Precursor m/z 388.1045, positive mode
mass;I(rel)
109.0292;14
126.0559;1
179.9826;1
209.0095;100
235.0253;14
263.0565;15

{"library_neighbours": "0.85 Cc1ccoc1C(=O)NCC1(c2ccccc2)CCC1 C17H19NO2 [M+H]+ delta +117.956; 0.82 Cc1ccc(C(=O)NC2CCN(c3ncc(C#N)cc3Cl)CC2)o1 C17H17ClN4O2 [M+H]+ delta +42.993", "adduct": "[M+H]+", "neutral_mass": "387.0961", "formula": "C17H17ClF3N3O2", "smiles": "Cc1ccc(C(=O)NC2CCN(c3ncc(C(F)(F)F)cc3Cl)CC2)o1", "name": "N-{1-[3-chloro-5-(trifluoromethyl)pyridin-2-yl]piperidin-4-yl}-5-methylfuran-2-carboxamide", "instrument": "Bruker timsTOF Pro 2", "collision_energy": "40 eV", "ccs": "185.9"}
